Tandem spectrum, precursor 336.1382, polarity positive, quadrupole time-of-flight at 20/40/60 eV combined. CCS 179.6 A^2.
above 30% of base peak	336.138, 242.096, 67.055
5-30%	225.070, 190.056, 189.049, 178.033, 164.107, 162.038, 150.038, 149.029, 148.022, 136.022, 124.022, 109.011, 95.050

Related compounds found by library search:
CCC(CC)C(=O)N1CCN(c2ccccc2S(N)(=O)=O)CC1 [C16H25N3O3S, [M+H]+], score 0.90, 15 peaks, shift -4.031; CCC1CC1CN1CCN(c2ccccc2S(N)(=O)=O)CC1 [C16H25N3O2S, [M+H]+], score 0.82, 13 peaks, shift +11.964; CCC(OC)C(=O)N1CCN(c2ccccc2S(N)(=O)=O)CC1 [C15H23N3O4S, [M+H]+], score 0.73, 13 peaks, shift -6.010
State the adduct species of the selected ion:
[M+H]+
Elemental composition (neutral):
C16H21N3O3S
Anyone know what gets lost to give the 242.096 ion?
C6H6O
Ring/double-bond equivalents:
8
Annotation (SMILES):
NS(=O)(=O)c1ccccc1N1CCN(C(=O)C2CC=CC2)CC1
